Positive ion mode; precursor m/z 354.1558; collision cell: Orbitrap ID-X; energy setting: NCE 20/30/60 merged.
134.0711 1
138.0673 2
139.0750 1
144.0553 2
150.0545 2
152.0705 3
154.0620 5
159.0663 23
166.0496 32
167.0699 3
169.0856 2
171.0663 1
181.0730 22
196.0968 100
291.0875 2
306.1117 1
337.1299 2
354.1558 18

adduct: [M+H]+
formula: C18H19N5O3
smiles: COc1cc(OC)c(C2N=C(N)Nc3nc4ccccc4n32)cc1OC
